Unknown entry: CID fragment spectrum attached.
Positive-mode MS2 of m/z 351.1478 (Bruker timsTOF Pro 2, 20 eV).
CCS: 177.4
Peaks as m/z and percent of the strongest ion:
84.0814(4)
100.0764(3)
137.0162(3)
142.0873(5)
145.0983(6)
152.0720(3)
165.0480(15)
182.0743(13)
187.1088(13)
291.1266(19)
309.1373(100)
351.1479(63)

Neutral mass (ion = [M+H]+): 351.1478 - 1.0073 = 350.1405 Da.
74 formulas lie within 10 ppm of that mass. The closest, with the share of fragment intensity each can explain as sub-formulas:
C13H20F2N4O5 +1.0 ppm, 100%
C16H22N4O3S -2.1 ppm, 100%
C18H23ClN2O3 +2.3 ppm, 100%
C17H23N2O4P +2.8 ppm, 100%
C16H19FN4O4 +4.3 ppm, 100%
Coverage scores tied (C18H23ClN2O3, C13H20F2N4O5); formula set to C18H23ClN2O3 (+2.3 ppm, RDBE 8).
Fragment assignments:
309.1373 C16H22ClN2O2+, loss of ketene (C2H2O)
291.1266 C16H20ClN2O+, loss of C2H4O2
187.1088 C8H15N2O3+, loss of C10H9Cl
182.0743 C10H13ClN+, loss of C8H11NO3
165.0480 C10H10Cl+, loss of C8H14N2O3
145.0983 C6H13N2O2+, loss of C12H11ClO
142.0873 C7H12NO2+, loss of C11H12ClNO
84.0814 C5H10N+, loss of C13H14ClNO3; tetrahydropyridinium (piperidine type)
Substructure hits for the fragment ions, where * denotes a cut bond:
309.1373 *N1CCCC(O)(C(=O)NCC2(c3ccc(Cl)cc3)CC2)C1
291.1266 *N1CCCC(*)(C(=O)NCC2(c3ccc(Cl)cc3)CC2)C1
187.1088 *NC(=O)C1(O)CCCN(C(C)=O)C1
182.0743 *NCC1(c2ccc(Cl)cc2)CC1
Record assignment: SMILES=CC(=O)N1CCCC(O)(C(=O)NCC2(c3ccc(Cl)cc3)CC2)C1; formula=C18H23ClN2O3
